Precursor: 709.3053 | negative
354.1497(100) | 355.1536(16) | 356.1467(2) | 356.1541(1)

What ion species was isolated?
[2M-H]-
Write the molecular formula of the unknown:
C16H25N3O4S
Double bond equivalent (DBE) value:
6
Instrument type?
Bruker timsTOF Pro 2
CE:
20 eV
CCS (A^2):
256.1
